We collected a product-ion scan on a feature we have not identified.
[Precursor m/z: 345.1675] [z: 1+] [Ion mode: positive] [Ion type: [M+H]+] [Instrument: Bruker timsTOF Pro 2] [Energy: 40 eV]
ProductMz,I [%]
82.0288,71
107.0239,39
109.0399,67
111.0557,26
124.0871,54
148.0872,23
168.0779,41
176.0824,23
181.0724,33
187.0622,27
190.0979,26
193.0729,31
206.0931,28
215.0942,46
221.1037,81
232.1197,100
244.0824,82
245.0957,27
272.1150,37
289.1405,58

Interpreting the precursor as [M+H]+ gives M = 345.1675 - 1.0073, i.e. 344.1602 Da.
Formula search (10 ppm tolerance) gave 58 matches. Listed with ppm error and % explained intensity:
C16H20N6O3 +1.6 ppm, 97%
C16H28N2O2S2 +2.9 ppm, 84%
C10H21N10O2P +4.6 ppm, 94%
C15H24N2O7 +5.4 ppm, 89%
Equal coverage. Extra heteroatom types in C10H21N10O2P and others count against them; C16H20N6O3 stands (+1.6 ppm, RDBE 10).
Which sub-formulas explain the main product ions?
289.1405 C13H17N6O2+, loss of C3H4O
232.1197 C11H14N5O+, loss of C5H7NO2
221.1037 C10H13N4O2+, loss of C6H8N2O
215.0942 C11H11N4O+, loss of C5H10N2O2
124.0871 C6H10N3+, loss of C10H11N3O3
109.0399 C5H5N2O+, loss of C11H16N4O2
82.0288 C4H4NO+, loss of C12H17N5O2
Structural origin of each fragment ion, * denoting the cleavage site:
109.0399 *C(*)c1noc(CC)n1
Formula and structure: C16H20N6O3; CCc1nc(C2CCCN(c3c(C#N)c(=O)n(C)c(=O)n3C)C2)no1
